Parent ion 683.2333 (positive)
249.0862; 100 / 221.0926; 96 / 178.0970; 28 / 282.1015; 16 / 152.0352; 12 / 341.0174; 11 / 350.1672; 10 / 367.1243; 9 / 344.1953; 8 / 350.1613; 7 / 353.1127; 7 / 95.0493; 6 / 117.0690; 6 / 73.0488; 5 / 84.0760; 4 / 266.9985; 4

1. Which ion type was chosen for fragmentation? [2M+Na]+
2. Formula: C17H18N2O5
3. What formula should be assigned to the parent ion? C34H36N4NaO10+
4. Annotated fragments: 249.0862 C12H13N2O4+, 221.0926 C11H13N2O3+, 152.0352 C7H6NO3+
5. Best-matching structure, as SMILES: Cc1ccc(C2CCCN2C(=O)COc2ccc([N+](=O)[O-])cc2)o1
6. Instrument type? Bruker timsTOF Pro 2
7. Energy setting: 60 eV
8. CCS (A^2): 236.8
